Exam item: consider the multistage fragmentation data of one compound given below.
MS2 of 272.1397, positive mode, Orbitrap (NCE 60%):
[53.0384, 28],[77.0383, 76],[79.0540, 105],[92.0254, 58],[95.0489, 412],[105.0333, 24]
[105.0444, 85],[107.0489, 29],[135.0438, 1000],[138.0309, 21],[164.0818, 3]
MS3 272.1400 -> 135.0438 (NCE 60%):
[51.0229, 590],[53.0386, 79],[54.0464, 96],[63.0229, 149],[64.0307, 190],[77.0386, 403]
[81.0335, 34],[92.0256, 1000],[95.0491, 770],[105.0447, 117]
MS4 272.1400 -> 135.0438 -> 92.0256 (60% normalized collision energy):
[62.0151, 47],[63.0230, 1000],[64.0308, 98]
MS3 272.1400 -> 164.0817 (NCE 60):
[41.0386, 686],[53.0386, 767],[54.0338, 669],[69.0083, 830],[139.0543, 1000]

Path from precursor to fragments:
C15H18N3O2+ -(C7H11N3)-> C8H7O2+ -(C2H3O)-> C6H4O+
C15H18N3O2+ -(C7H8O)-> C8H10N3O+
1. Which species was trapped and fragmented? [M+H]+
2. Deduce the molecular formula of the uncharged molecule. C15H17N3O2
3. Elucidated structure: COc1ccccc1C(=O)Nc1n[nH]c(C2CC2)c1C
